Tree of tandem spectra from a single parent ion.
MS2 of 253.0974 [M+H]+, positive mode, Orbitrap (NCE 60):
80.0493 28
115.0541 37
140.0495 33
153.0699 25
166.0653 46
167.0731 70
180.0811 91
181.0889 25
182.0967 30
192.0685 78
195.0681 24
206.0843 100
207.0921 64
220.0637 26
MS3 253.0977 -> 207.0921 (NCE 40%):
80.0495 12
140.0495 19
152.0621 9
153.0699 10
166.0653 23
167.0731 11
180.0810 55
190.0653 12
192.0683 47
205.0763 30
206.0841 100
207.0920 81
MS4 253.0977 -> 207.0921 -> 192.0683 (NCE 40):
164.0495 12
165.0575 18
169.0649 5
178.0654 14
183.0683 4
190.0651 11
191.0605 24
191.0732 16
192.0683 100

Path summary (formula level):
C15H13N2O2+ -(CH2O2)-> C14H11N2+ -(CH3)-> C13H8N2+
1. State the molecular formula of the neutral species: C15H12N2O2
2. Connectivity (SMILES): c1ccn(C)c1C=C1C(=O)NC(=O)c2ccccc21
